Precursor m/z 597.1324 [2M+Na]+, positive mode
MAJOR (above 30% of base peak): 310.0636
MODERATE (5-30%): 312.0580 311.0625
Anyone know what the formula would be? C13H15ClFNO3
Instrument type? Bruker timsTOF Pro 2
Which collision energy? 20/40/60 eV combined
CCS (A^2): 235.6
